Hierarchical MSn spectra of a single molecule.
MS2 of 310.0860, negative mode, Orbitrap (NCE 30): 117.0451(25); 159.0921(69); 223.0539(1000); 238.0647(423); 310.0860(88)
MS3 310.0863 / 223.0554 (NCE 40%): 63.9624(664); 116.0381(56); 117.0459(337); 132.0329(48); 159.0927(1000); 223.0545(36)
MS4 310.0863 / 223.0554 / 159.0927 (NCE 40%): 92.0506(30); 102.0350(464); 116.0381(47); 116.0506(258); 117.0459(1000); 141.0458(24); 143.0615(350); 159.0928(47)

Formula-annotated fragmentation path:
C13H16N3O4S-, minus C3H5NO2 gives C10H11N2O2S-, minus O2S gives C10H11N2-
Question: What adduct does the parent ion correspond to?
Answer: [M-H]-
Question: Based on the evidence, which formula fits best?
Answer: C13H17N3O4S
Question: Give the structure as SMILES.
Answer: CC(NS(=O)(=O)c1ccc2c(cnn2C(C)C)c1)C(=O)O
